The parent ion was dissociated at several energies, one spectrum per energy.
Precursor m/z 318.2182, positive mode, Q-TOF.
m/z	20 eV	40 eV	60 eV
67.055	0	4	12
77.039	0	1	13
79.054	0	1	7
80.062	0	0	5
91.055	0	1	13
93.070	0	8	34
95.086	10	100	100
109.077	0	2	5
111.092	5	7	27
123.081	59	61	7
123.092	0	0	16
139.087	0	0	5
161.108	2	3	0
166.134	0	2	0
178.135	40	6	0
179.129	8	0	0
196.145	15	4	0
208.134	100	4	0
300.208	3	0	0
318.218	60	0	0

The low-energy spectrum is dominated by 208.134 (C12H18NO2+), the high-energy spectrum by 95.086 (C7H11+).
adduct: [M+H]+
fragments: 208.134 C12H18NO2+; 196.145 C10H18N3O+; 178.135 C10H16N3+; 123.092 C7H11N2+; 123.081 C8H11O+; 111.092 C6H11N2+; 95.086 C7H11+; 93.070 C7H9+
formula: C18H27N3O2
smiles: Cc1nn(C)c(C)c1C1OCCC1NC(=O)C1=CCCCCC1
